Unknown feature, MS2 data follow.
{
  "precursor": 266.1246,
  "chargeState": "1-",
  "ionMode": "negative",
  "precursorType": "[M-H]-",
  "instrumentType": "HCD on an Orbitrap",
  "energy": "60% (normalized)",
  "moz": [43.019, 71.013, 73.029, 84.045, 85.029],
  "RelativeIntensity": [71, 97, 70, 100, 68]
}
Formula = C10H21NO7
Smiles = OCC(CO)NC1CC(O)(CO)C(O)C(O)C1O
Name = voglibose
